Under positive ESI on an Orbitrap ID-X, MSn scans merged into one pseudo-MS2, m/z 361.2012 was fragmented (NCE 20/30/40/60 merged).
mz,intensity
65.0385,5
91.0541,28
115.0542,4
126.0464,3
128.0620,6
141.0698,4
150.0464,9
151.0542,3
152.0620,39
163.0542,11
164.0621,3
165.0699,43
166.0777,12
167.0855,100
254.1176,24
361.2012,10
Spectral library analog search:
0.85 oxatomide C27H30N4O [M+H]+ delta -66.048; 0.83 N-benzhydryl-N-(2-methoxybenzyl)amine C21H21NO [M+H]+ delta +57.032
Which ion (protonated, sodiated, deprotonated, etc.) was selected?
[M+H]+
Possible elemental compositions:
C9H29ClN10OS (+1.2 ppm), C14H28N6O3S (-1.2 ppm), C22H24N4O (-3.0 ppm), C15H29N4O4P (+3.6 ppm), C16H29ClF4N2 (-4.5 ppm); 26 CHNOPSFCl formulas within 5 ppm
What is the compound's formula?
C22H24N4O
Which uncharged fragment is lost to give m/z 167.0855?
C9H14N4O
Note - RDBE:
13
What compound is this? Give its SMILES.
c1cccc(C(c2ccccc2)N2CC(C(=O)NCCc3cnc[nH]3)C2)c1
